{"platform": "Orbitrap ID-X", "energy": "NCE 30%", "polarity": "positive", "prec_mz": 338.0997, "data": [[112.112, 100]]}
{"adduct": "[M+H]+", "neutral_mass": "337.0919", "precursor_ion": "C15H20N3O2S2+", "fragments": "112.112 C7H14N+", "formula": "C15H19N3O2S2", "rdbe": "8", "groups": "ketone; tertiary amine; thioether; piperidine; thiophene", "smiles": "CC1CCN(Cc2nnc(SCC(=O)c3cccs3)o2)CC1"}
